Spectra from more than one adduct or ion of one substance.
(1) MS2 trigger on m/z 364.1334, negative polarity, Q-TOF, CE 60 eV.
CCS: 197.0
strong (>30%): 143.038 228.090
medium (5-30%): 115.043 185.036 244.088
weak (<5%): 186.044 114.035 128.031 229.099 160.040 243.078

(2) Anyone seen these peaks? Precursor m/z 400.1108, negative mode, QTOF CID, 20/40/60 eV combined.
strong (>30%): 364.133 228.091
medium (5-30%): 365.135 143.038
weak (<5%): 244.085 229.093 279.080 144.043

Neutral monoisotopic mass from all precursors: 365.1407 from 364.1334 as [M-H]-, 365.1414 from 400.1108 as [M+Cl]-.
Question: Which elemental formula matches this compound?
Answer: C17H23N3O4S
Question: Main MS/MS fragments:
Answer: from the [M-H]- precursor, 228.090 C13H12N2O2-; 186.044 C10H6N2O2-; 185.036 C10H5N2O2-; 115.043 C8H5N-
Question: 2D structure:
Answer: n1c(O)cc(C(=O)NC(C)C)c2cc(S(=O)(=O)N(CC)CC)ccc12
